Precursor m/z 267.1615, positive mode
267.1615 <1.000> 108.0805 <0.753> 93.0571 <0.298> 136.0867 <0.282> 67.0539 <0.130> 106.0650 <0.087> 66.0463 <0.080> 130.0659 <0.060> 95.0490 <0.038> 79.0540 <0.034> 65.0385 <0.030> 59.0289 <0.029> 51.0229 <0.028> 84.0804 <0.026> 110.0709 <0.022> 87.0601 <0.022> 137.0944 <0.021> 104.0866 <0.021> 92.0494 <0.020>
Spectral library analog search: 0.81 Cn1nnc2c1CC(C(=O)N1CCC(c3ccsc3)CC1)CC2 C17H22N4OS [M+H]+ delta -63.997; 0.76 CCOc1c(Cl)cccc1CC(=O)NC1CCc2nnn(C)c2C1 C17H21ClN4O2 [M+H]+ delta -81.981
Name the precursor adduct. [M+H]+
Neutral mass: 266.1543
Suggest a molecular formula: C13H19FN4O
What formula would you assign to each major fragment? 136.0867 C7H10N3+, 108.0805 C7H10N+, 67.0539 C5H7+
Assigned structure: Cn1nnc2c1CC(C(=O)N1CCCC1CF)CC2
Instrument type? Orbitrap ID-X, MSn scans merged into one pseudo-MS2
CE: merged NCE 20/40/45/60
